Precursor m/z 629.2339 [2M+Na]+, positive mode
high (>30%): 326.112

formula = C15H17N3O4
rdbe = 9
smiles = COc1ccc(C(N)=O)cc1NC(=O)Cc1c(C)noc1C
instrument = Bruker timsTOF Pro 2
collision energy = 40 eV
ccs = 233.5
